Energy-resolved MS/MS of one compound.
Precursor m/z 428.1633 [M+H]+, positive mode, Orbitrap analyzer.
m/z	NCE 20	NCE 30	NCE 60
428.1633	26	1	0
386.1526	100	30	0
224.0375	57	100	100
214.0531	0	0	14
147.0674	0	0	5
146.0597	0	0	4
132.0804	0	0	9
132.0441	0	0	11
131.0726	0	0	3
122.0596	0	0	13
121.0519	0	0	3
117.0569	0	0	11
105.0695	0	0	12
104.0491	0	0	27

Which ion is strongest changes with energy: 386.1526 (C20H24N3O3S+) at the low end, 224.0375 (C10H10NO3S+) at the high end.
{"fragments": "386.1526 C20H24N3O3S+, 224.0375 C10H10NO3S+, 132.0441 C8H6NO+, 117.0569 C8H7N+, 104.0491 C7H6N+", "formula": "C22H25N3O4S", "smiles": "CC(=O)c1ccc(N2CCN(C(=O)c3cccc(N4CCCS4(=O)=O)c3)CC2)cc1"}
